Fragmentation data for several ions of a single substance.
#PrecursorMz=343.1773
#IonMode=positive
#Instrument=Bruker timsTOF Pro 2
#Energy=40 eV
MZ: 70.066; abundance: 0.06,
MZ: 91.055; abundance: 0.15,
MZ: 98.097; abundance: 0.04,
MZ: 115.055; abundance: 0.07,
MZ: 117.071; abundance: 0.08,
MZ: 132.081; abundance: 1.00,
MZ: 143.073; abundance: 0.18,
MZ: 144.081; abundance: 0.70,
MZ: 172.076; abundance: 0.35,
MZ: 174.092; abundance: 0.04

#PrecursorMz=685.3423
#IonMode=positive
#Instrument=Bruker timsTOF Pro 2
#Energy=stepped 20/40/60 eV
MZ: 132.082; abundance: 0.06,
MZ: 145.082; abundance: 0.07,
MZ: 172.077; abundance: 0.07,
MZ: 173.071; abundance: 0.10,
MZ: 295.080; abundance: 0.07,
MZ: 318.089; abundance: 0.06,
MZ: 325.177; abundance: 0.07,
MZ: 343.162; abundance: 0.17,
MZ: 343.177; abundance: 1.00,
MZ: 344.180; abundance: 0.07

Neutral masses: 342.1700 from 343.1773 as [M+H]+, 342.1675 from 685.3423 as [2M+H]+.
1. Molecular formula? C18H22N4O3
2. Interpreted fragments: from the [M+H]+ precursor, 98.097 C6H12N+, 91.055 C7H7+, 70.066 C4H8N+
3. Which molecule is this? 3-{N-cyclopropyl-1-[5-methyl-1-(4-methylphenyl)-1H-1,2,3-triazol-4-yl]formamido}-2-methylpropanoic acid
4. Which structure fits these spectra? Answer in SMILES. Cc1ccc(-n2nnc(C(=O)N(CC(C)C(=O)O)C3CC3)c2C)cc1
